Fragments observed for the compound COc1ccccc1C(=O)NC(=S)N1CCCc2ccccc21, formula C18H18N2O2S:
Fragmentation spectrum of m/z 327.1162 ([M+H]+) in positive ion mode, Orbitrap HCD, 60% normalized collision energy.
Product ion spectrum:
79.0539=0.05
95.0488=0.11
105.0444=0.04
106.0648=0.07
134.0963=0.07
135.0439=1.00
142.0650=0.04
143.0728=0.20
148.0214=0.34
160.0756=0.03
176.0529=0.09
